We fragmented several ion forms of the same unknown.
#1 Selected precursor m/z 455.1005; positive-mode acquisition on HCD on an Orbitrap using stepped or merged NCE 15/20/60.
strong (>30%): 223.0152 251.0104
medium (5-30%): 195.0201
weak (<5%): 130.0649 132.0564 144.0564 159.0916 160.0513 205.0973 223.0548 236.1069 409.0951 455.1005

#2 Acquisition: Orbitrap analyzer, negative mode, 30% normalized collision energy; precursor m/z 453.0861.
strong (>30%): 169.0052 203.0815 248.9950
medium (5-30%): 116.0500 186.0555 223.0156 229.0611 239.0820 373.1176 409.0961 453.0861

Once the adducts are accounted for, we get 454.0932 from 455.1005 as [M+H]+, 454.0934 from 453.0861 as [M-H]-.
1. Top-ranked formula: C23H19ClN2O6
2. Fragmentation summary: from the [M+H]+ precursor, 251.0104 C12H8ClO4+, 223.0152 C11H8ClO3+, 195.0201 C10H8ClO2+
3. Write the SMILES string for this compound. Cc1c(CC(=O)NC(Cc2c[nH]c3ccccc23)C(=O)O)c(=O)oc2cc(O)c(Cl)cc12
